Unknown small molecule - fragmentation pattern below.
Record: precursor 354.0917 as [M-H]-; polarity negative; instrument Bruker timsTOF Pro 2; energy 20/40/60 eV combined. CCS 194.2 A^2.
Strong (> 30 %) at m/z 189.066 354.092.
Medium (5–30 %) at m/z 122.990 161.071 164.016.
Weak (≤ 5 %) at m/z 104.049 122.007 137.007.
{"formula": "C18H17N3O3S", "smiles": "CNC(=O)c1cccc(CNC(=O)c2coc(-c3csc(C)n3)c2)c1"}
